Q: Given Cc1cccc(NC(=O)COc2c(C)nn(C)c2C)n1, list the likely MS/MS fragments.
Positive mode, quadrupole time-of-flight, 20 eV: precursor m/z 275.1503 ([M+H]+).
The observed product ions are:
- S (30-100%): 275.151 150.079 149.071 135.055 109.076 108.068
- M (5-30%): 257.139 125.071
